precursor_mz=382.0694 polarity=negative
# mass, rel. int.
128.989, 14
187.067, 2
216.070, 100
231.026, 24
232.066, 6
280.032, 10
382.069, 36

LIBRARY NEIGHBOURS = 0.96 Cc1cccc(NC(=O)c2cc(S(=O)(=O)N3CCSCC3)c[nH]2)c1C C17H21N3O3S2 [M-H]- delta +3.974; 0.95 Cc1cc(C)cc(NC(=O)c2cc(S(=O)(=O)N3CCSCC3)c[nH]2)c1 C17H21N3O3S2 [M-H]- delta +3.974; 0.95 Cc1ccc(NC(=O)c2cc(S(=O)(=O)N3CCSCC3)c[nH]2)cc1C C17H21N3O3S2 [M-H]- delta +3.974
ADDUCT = [M-H]-
NEUTRAL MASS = 383.0774
CANDIDATE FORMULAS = C10H19FN7O2PS2 (+0.9 ppm), C16H18FN3O3S2 (-1.8 ppm), C8H14ClF4N7O4 (+9.1 ppm); 166 CHNOPSFCl formulas within 10 ppm
FORMULA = C16H18FN3O3S2
FRAGMENTS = 231.026 C8H11N2O2S2-; 128.989 C4H3NO2S-
RDBE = 9
SMILES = Cc1ccc(F)cc1NC(=O)c1cc(S(=O)(=O)N2CCSCC2)c[nH]1
INSTRUMENT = Bruker timsTOF Pro 2
COLLISION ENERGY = 40 eV
CCS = 190.8
